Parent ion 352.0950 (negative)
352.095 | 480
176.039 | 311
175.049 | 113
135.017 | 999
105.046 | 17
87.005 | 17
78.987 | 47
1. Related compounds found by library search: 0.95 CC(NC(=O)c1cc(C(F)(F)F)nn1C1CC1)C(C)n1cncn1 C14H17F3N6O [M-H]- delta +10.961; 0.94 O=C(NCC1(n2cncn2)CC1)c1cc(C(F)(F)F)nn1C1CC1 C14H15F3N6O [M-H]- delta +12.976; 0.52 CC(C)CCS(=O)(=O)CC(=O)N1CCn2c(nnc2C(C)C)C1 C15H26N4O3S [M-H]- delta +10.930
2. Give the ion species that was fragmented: [M-H]-
3. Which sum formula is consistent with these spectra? C13H18F3N3O3S
4. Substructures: amide, sulfone, pyrazole, trifluoromethyl
5. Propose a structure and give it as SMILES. CC(CCS(C)(=O)=O)NC(=O)c1cc(C(F)(F)F)nn1C1CC1
6. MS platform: Bruker timsTOF Pro 2
7. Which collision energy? 20/40/60 eV combined
8. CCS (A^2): 178.2
